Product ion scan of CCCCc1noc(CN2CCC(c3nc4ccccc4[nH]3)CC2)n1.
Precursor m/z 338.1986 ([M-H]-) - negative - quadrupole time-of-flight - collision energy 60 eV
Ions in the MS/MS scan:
(169.077 1.000)|(143.061 0.874)|(157.077 0.528)|(182.072 0.371)|(156.069 0.284)|(130.054 0.259)|(117.046 0.253)|(212.119 0.189)|(183.080 0.085)|(200.118 0.061)|(141.048 0.055)|(154.053 0.046)|(171.091 0.028)|(131.061 0.028)|(133.063 0.023)|(155.049 0.023)
Ion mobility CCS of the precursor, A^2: 190.0
